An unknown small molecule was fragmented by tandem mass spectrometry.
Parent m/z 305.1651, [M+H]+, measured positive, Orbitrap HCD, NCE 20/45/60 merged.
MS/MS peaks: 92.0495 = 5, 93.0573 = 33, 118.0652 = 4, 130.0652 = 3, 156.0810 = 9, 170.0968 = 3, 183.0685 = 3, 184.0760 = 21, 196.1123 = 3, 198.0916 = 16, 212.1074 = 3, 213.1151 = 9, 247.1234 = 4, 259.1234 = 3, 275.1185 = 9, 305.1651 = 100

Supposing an [M+H]+ ion, M works out to 305.1651 - 1.0073 = 304.1578 Da.
Candidate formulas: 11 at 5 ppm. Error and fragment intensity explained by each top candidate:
C20H20N2O +0.9 ppm, 100%
C10H18F2N8O +2.2 ppm, 98%
C17H21FN2O2 -2.9 ppm, 88%
Coverage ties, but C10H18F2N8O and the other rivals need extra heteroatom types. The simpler C20H20N2O is right (+0.9 ppm; RDBE 12).
Annotated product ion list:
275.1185 C18H15N2O+, loss of C2H6
247.1234 C17H15N2+, loss of C3H6O
213.1151 C14H15NO+, loss of C6H6N
198.0916 C13H12NO+, loss of C7H9N
184.0760 C12H10NO+, loss of C8H11N
183.0685 C12H9NO+, loss of C8H12N
170.0968 C12H12N+, loss of C8H9NO
156.0810 C11H10N+, loss of C9H11NO
118.0652 C8H8N+, loss of C12H13NO
Rough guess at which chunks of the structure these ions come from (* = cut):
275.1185 *C1CC(=Cc2cccnc2)C(=O)C(=Cc2cccnc2)C1
Structure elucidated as CCC1CC(=Cc2cccnc2)C(=O)C(=Cc2cccnc2)C1; its formula is C20H20N2O.
